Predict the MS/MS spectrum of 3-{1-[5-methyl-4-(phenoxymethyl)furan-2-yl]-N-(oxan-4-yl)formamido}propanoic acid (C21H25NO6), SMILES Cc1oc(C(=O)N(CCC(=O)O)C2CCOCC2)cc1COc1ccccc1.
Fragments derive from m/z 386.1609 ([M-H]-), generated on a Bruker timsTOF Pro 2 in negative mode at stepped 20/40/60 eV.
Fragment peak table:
# BIG PEAKS [over 30%]
93.0350 [C6H5O-],292.1196 [C15H18NO5-],314.1409 [C18H20NO4-]
# MID-SIZE PEAKS [5 to 30%]
220.0985 [C12H14NO3-],386.1617 [C21H24NO6-]
Ion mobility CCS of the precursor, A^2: 198.5
